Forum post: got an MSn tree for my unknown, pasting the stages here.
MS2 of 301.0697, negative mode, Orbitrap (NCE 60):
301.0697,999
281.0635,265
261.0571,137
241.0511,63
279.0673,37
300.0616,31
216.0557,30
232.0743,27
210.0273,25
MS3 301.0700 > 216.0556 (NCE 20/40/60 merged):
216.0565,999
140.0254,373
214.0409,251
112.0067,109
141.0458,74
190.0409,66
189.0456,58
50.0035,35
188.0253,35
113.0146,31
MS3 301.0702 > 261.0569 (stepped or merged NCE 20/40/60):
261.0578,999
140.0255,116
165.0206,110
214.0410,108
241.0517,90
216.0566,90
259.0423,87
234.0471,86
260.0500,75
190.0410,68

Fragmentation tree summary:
C15H8F3N4- -(CH2F3N)-> C14H6N3-
C15H8F3N4- -(F2H2)-> C15H6FN4-
Adduct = [M-H]-
Formula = C15H9F3N4
Smiles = FC(F)(F)c1nc2ccc(-c3nc4ccccc4[nH]3)cc2[nH]1
Name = 2-(trifluoromethyl)-5,2'-bis(1H-benzimidazole)
